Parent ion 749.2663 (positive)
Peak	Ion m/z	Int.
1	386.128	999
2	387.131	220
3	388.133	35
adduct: [2M+Na]+
formula: C21H18FN3O2
fragments: 386.128 C21H18FN3NaO2+
rdbe: 14
instrument: Bruker timsTOF Pro 2
collision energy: 40 eV
ccs: 273.4
